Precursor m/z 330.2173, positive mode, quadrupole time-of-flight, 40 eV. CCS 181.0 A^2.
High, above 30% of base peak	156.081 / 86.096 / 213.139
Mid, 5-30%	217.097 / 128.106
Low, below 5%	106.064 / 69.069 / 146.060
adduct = [M+H]+
fragments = 217.097 C12H13N2O2+; 213.139 C14H17N2+; 156.081 C11H10N+; 106.064 C7H8N+; 86.096 C5H12N+
formula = C19H27N3O2
rdbe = 8
smiles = C(O)C(CC)NC(=O)Cc1ccc(NC2CCCC(C#N)C2)cc1
